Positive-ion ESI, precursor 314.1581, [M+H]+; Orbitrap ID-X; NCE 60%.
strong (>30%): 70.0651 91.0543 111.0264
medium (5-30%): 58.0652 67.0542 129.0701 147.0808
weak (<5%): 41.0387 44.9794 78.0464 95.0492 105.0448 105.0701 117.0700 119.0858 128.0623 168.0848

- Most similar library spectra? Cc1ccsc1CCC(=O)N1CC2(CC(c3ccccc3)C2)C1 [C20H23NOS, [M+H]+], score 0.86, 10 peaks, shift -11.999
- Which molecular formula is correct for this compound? C19H23NOS
- Any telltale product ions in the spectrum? 91.0543 = benzyl/tropylium
- Which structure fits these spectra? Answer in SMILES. O=C(CCCc1ccccc1)N(CCc1cccs1)C1CC1
